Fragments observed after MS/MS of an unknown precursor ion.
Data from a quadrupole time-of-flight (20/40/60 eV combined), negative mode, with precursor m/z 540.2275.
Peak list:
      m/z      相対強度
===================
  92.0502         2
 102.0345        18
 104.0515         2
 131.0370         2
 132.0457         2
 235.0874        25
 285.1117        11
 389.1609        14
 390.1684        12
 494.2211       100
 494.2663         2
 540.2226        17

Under [M+HCOO]-, neutral M equals 540.2275 - 44.9982 = 495.2293 Da.
formula_candidates=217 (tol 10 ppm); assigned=C29H29N5O3; error=+4.6 ppm; rdbe=18
Assigned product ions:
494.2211 C29H28N5O3-, loss of formic acid from the adduct (CH2O2)
389.1609 C22H21N4O3-, loss of C8H9NO2
235.0874 C15H11N2O-, loss of C15H19N3O4
102.0345 C7H4N-, loss of C23H26N4O5
The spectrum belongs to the C29H29N5O3 compound O=C(NCCc1ccccn1)C1CCN(C(=O)c2nn(Cc3ccccc3)c(=O)c3ccccc23)CC1.
